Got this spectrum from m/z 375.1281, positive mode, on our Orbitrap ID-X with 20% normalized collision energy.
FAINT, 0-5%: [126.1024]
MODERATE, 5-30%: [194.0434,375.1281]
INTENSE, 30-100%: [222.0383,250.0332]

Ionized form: [M+H]+
Neutral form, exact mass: 374.1213
Fragment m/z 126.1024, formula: C6H12N3+
Interpret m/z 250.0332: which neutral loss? C6H11N3
Based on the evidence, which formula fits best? C18H19FN4O2S
In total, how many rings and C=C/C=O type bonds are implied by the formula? 11
What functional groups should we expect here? amide, benzene ring, pyrazole, thiazole, aryl fluoride
Deduced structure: CCc1nn(C)cc1NC(=O)Cn1c(-c2ccc(F)cc2)c(C)sc1=O
